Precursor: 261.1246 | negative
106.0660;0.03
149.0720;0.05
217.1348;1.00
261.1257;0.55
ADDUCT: [M-H]-
FORMULA: C14H18N2O3
PRECURSOR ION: C14H17N2O3-
SMILES: CCc1cccnc1C(=O)N1CC(C)C(C(=O)O)C1
INSTRUMENT: Bruker timsTOF Pro 2
COLLISION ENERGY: 20 eV
CCS: 165.5
